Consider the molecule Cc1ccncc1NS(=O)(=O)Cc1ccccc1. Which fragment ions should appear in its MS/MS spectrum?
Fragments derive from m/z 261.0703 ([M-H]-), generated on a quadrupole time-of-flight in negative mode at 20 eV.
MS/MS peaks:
mass = [63.963, 106.054, 155.017, 170.016, 261.071]
i = [2.0, 100.0, 5.5, 87.5, 89.5]
label = ["O2S-", "C6H6N2-", "C7H7O2S-", "C6H6N2O2S-", "C13H13N2O2S-"]
CCS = 156.2
